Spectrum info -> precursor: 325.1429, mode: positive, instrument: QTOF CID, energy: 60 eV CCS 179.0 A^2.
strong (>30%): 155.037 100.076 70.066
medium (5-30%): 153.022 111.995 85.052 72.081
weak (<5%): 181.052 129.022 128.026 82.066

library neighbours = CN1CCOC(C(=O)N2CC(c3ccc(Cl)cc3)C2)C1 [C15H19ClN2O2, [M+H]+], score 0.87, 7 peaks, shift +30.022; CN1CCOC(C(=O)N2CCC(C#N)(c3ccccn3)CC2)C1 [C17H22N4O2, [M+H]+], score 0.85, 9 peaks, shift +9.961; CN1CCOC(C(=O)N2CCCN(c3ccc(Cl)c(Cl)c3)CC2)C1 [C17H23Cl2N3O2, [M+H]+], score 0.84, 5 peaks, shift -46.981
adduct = [M+H]+
candidate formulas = C15H21ClN4O2 (+1.0 ppm), C12H21F5O4 (-1.2 ppm), C15H20F4O3 (+2.4 ppm), C15H29ClOS2 (+2.4 ppm), C13H25O7P (+5.7 ppm); 51 CHNOPSFCl formulas within 10 ppm
formula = C15H21ClN4O2
precursor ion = C15H22ClN4O2+
fragments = 181.052 C9H10ClN2+, 155.037 C7H8ClN2+, 153.022 C7H6ClN2+, 111.995 C5H3ClN+, 100.076 C5H10NO+, 82.066 C5H8N+, 72.081 C4H10N+, 70.066 C4H8N+
smiles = CN1CCOC(C(=O)N2CCN(c3cc(Cl)ccn3)CC2)C1
